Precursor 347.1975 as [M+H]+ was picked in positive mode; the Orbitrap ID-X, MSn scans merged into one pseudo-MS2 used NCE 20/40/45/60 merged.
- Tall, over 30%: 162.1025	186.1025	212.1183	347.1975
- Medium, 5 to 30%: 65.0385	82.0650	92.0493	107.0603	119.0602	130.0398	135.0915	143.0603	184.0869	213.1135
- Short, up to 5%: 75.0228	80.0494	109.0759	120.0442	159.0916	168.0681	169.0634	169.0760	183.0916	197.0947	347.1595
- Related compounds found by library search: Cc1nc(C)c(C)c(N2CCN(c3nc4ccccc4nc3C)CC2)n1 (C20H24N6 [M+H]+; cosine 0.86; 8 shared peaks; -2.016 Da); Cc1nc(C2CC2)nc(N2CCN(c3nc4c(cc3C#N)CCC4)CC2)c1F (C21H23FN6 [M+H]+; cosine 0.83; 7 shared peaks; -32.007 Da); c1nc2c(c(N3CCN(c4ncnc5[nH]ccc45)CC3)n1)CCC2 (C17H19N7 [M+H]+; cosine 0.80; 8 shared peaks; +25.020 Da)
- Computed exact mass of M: 346.1906
- Which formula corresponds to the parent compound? C20H22N6
- formula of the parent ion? C20H23N6+
- Identify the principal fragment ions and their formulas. 212.1183 C13H14N3+, 186.1025 C11H12N3+, 162.1025 C9H12N3+, 143.0603 C9H7N2+, 130.0398 C7H4N3+
- Identify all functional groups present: benzene ring, piperazine, pyrimidine
- Give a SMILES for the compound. Cc1nc2ccccc2nc1N1CCN(c2ncnc3c2CCC3)CC1
